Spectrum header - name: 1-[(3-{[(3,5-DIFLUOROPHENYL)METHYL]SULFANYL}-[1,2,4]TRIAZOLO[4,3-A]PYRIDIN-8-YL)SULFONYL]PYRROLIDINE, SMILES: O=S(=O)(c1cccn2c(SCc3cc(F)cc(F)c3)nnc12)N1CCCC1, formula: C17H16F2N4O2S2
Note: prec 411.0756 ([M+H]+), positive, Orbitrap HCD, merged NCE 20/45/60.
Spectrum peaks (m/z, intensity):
1) [70.0648,999] = C4H8N+
2) [93.0443,24]
3) [127.0349,352] = C7H5F2+
4) [151.0195,136]
5) [167.0144,231]
6) [214.9816,26] = C6H5N3O2S2+
7) [284.0397,325] = C10H12N4O2S2+
8) [294.0508,485]
9) [342.0177,41] = C13H10F2N3O2S2+
10) [411.0757,951] = C17H17F2N4O2S2+
